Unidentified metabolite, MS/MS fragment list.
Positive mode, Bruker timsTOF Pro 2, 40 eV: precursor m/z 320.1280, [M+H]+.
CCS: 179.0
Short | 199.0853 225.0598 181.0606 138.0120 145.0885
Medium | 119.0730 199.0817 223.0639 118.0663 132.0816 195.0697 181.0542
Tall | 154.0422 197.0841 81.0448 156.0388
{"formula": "C15H18ClN5O", "name": "4-(3-chlorophenyl)-N-[(1H-pyrazol-3-yl)methyl]piperazine-1-carboxamide", "smiles": "c1cc(Cl)cc(N2CCN(C(=O)NCc3cc[nH]n3)CC2)c1"}
